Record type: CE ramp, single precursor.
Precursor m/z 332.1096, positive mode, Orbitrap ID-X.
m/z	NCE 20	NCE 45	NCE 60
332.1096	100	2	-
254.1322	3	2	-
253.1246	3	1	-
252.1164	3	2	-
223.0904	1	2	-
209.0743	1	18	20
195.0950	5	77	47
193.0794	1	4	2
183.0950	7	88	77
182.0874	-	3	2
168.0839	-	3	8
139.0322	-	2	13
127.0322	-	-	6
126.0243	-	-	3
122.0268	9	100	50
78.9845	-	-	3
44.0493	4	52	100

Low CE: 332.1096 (C13H22N3O3S2+) most intense. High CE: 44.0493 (C2H6N+) most intense.
Selected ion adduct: [M+H]+
Key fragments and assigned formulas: 209.0743 C10H13N2OS+, 195.0950 C10H15N2S+, 183.0950 C9H15N2S+, 139.0322 C6H7N2S+, 122.0268 C3H8NO2S+, 44.0493 C2H6N+
Neutral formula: C13H21N3O3S2
Compound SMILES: CCC1CCc2nc(NC(=O)CN(C)S(C)(=O)=O)sc2C1
